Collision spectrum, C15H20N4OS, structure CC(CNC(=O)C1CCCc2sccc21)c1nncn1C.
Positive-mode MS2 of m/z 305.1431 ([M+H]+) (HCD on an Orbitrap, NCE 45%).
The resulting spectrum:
strong (>30%): 95.0126 112.0868 [C5H10N3+] 137.0418 [C8H9S+] 141.1134 [C6H13N4+] 164.0705
medium (5-30%): 121.0759 124.0867 [C6H10N3+]
weak (<5%): 70.0651 [C4H8N+] 168.0936
